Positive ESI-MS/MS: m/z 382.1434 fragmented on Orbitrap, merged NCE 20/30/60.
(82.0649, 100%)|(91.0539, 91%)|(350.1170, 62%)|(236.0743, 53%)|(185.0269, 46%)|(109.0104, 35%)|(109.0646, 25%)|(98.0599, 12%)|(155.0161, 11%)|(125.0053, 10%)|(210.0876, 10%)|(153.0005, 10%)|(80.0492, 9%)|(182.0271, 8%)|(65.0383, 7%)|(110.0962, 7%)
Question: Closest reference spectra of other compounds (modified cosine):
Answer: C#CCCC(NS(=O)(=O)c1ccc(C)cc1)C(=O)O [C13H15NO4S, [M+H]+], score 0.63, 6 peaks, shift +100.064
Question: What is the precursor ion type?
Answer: [M+H]+
Question: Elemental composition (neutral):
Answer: C17H23N3O5S
Question: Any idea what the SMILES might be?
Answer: COCc1ccccc1S(=O)(=O)N1CCC(C2(C)NC(=O)NC2=O)CC1
